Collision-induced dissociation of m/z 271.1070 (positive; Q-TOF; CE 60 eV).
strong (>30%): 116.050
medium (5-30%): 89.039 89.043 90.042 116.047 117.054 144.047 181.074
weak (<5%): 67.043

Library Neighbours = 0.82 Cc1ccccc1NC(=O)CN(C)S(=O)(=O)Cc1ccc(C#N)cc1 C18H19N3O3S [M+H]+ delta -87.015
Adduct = [M+H-NH3]+
Neutral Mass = 287.1270
Formula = C15H17N3O3
Precursor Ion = C15H15N2O3+
Groups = amide, methoxy, benzene ring, indole, pyrrolidine
Smiles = COC1CC(C(N)=O)N(C(=O)c2cccc3cc[nH]c23)C1
Name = (2S,4S)-1-(1H-indole-7-carbonyl)-4-methoxypyrrolidine-2-carboxamide
